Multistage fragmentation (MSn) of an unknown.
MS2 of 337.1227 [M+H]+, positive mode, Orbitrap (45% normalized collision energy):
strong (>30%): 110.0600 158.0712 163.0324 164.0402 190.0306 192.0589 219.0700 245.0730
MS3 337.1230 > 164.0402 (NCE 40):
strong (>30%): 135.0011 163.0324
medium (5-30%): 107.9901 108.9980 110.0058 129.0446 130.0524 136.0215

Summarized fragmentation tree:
C17H17N6S+ -(C9H9N4)-> C8H8N2S+
- Molecular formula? C17H16N6S
- Give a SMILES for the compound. CCc1nc(Nc2cnn(Cc3ccccn3)c2)c2ccsc2n1
